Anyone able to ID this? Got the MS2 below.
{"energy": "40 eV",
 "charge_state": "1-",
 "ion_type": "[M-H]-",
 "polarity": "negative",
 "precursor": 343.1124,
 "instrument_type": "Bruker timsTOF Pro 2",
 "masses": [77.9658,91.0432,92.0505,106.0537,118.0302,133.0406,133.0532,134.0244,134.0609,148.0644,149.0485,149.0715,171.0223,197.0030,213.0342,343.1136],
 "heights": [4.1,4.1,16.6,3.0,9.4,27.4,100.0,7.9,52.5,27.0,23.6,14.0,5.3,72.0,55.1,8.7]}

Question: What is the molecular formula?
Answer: C18H20N2O3S
Question: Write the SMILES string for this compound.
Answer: CC(=O)Nc1ccc(S(=O)(=O)NC2CCc3cc(C)ccc32)cc1
